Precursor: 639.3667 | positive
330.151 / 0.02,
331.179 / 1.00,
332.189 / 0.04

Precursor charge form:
[2M+Na]+
Candidate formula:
C20H24N2O
MS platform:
Bruker timsTOF Pro 2
CE:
40 eV
Collision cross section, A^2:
282.3
